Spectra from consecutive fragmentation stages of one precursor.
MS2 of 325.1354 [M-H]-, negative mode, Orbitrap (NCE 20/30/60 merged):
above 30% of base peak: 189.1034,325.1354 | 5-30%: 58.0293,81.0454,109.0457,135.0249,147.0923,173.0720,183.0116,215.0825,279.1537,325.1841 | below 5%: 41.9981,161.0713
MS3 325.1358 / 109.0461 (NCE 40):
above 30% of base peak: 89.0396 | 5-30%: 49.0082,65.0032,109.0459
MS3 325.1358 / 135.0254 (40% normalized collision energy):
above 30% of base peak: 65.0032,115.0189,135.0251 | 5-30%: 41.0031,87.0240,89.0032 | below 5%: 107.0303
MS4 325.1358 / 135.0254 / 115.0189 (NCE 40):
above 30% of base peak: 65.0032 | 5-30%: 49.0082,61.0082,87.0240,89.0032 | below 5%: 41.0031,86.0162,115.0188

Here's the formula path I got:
C19H18FN2O2-, minus C12H12N2O2 gives C7H6F-
C19H18FN2O2-, minus C11H14N2O gives C8H4FO-, minus FH gives C8H3O-
formula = C19H19FN2O2
smiles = O=C(Cc1cccc(F)c1)N1CCCc2c(NC(C)=O)cccc21
